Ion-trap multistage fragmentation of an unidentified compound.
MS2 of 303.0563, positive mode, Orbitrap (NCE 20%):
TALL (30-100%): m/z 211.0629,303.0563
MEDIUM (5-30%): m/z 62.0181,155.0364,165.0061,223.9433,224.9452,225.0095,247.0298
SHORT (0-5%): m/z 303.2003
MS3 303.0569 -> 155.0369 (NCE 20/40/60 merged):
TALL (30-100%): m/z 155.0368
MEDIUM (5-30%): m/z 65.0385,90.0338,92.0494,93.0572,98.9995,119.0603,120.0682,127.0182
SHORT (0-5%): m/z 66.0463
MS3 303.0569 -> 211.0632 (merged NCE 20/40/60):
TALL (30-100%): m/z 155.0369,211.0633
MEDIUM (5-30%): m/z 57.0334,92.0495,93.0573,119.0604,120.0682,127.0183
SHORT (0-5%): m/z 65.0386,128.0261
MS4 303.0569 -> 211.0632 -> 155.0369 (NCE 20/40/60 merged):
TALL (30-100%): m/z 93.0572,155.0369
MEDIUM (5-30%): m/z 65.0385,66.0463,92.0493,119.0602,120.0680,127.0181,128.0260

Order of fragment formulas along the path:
C12H16ClN2O3S+ -(C5H8O3S)-> C7H8ClN2+
C12H16ClN2O3S+ -(C2H4O2S)-> C10H12ClN2O+ -(C3H4O)-> C7H8ClN2+
{"adduct": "[M+H]+", "formula": "C12H15ClN2O3S", "smiles": "CCC(=O)Nc1ccc(Cl)c(N2CCCS2(=O)=O)c1"}
